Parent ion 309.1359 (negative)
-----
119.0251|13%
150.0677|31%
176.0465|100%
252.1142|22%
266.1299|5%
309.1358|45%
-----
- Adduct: [M-H]-
- Which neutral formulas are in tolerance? C17H18N4O2 (+0.6 ppm), C14H19FN4O3 (-3.0 ppm), C13H26O6S (-5.9 ppm), C11H23ClN4O4 (+7.7 ppm), C13H14N10 (+9.3 ppm); 32 CHNOPSFCl formulas within 10 ppm
- Which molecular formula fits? C17H18N4O2
- Which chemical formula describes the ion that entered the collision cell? C17H17N4O2-
- Ring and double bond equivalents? 11
- Can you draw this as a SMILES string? CNC(=O)c1cccc(NC(=O)N2CCc3ccccc3C2)n1
- Which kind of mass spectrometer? Bruker timsTOF Pro 2
- Which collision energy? 20 eV
- CCS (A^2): 181.6
